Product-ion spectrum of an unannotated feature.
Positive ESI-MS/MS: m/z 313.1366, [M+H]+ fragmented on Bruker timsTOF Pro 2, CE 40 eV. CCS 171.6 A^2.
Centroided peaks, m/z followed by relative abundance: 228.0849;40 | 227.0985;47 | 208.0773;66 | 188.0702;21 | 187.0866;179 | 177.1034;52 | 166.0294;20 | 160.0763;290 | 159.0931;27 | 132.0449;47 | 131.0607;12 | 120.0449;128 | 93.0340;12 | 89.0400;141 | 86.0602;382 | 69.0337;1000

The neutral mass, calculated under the [M+H]+ assumption, is 313.1366 - 1.0073 = 312.1293 Da.
There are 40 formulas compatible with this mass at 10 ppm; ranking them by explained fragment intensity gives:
C15H18F2N2O3 +2.5 ppm, 100%
C13H18ClFN6 +8.9 ppm, 100%
C10H16N8O4 -0.4 ppm, 98%
C11H17FN8S +3.9 ppm, 98%
C18H17FN2O2 +6.1 ppm, 98%
No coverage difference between C15H18F2N2O3 and C13H18ClFN6 was observed; formula = C15H18F2N2O3 (+2.5 ppm, RDBE 7).
Main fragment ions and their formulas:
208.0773 C11H11FNO2+, loss of C4H8FNO
187.0866 C11H11N2O+, loss of C4H8F2O2
120.0449 C7H6NO+, loss of C8H13F2NO2
86.0602 C4H8NO+, loss of C11H11F2NO2
69.0337 C4H5O+, loss of C11H14F2N2O2
Annotated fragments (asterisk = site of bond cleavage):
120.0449 *C(=O)Nc1ccccc1*
86.0602 *NC(=O)C1CC1
69.0337 *C(=O)C1CC1
The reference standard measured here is 4-(cyclopropylformamido)-N-[2-(difluoromethoxy)phenyl]butanamide, C15H18F2N2O3, O=C(CCCNC(=O)C1CC1)Nc1ccccc1OC(F)F.
